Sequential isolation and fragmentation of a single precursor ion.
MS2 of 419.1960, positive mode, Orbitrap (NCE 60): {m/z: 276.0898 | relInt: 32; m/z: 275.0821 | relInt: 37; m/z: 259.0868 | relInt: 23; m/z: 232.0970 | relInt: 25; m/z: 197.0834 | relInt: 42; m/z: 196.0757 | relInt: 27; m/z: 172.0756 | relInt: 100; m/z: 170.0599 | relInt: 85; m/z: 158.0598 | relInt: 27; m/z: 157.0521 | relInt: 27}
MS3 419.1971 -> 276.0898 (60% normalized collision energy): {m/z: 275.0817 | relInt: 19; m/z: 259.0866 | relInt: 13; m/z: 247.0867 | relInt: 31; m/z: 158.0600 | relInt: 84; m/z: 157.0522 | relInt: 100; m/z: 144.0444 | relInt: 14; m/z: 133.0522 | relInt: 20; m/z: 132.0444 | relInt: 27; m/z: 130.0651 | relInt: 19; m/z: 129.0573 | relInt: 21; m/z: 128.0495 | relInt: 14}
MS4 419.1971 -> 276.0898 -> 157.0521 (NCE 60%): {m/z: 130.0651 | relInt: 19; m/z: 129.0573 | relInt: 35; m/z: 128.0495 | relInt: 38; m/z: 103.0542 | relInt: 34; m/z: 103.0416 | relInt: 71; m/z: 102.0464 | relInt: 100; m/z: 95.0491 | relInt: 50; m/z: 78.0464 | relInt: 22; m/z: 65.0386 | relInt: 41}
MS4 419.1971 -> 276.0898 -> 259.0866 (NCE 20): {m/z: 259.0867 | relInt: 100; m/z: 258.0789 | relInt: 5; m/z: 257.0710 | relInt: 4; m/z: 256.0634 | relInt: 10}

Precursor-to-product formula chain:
C25H27N2O4+ -(C8H15O2)-> C17H12N2O2+ -(C7H5NO)-> C10H7NO+
C25H27N2O4+ -(C8H15O2)-> C17H12N2O2+ -(HO)-> C17H11N2O+
- Adduct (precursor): [M+H]+
- Determine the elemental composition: C25H26N2O4
- Elucidated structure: CCN1C(=CC=Cc2oc3ccccc3[n+]2CCCCCC(=O)[O-])Oc2ccccc21
- Compound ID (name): CY2
